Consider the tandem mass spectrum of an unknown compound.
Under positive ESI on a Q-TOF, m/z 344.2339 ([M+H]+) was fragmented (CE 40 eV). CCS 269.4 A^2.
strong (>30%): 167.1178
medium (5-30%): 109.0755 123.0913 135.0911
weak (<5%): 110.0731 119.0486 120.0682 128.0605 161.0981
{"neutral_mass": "343.2260", "precursor_ion": "C20H30N3O2+", "fragments": "167.1178 C9H15N2O+, 135.0911 C8H11N2+, 109.0755 C6H9N2+", "formula": "C20H29N3O2", "rdbe": "8", "groups": "methoxy, secondary amine, benzene ring, pyrazole", "smiles": "COCCn1nc(C)c(CNCc2ccc3c(c2)CC(C)(C)O3)c1C"}
